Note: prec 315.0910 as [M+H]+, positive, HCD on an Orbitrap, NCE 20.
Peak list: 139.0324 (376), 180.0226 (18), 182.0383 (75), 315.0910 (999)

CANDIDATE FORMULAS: C15H14N4O2S (-0.1 ppm), C9H20Cl2N6S (-3.2 ppm), C12H20F2O3S2 (+4.9 ppm); 30 CHNOPSFCl formulas within 5 ppm
FORMULA: C15H14N4O2S
FRAGMENTS: 182.0383 C7H8N3OS+, 139.0324 C6H7N2S+
RDBE: 11
SMILES: COc1cccc(C=NNC(=O)c2c(C)nc3sccn23)c1
